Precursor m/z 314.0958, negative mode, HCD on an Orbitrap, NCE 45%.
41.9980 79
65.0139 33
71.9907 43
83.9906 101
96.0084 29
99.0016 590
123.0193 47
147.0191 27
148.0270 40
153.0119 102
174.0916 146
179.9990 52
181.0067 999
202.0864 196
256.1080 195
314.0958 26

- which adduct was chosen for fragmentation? [M-H]-
- Formula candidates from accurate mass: C14H19FNO4P (-1.6 ppm), C16H17N3O2S (-3.4 ppm), C9H22N3O5PS (+4.1 ppm), C14H11F2N7 (-4.2 ppm), C16H14F5N (-5.0 ppm); 23 CHNOPSFCl formulas within 5 ppm
- Anyone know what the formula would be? C16H17N3O2S
- Determine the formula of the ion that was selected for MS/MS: C16H16N3O2S-
- For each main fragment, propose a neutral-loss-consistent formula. 202.0864 C12H12NO2-; 181.0067 C7H5N2O2S-; 99.0016 C3H3N2S-
- List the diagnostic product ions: 41.9980 = cyanate
- Structural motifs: amide, lactam, benzene ring, thiazole
- Structure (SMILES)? Cc1cc(C)cc(N2CC(C(=O)Nc3nccs3)CC2=O)c1
